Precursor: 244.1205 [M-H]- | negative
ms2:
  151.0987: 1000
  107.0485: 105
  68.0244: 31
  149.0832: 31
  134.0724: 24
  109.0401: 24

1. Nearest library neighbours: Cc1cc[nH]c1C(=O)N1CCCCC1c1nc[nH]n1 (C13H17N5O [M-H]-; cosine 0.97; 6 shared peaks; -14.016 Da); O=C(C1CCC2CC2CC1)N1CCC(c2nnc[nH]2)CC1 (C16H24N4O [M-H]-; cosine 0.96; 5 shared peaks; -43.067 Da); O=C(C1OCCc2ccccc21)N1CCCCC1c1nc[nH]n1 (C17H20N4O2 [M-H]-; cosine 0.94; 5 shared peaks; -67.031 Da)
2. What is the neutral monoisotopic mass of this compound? 245.1277
3. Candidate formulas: C12H15N5O (+0.5 ppm), C10H20N3O2P (-6.3 ppm), C11H20ClN3O (-7.0 ppm); 8 CHNOPSFCl formulas within 10 ppm
4. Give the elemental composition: C12H15N5O
5. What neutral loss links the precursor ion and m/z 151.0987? C5H3NO
6. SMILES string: O=C(c1ccc[nH]1)N1CCCCC1c1nc[nH]n1
7. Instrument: Bruker timsTOF Pro 2
8. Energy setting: 40 eV
9. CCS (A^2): 155.3
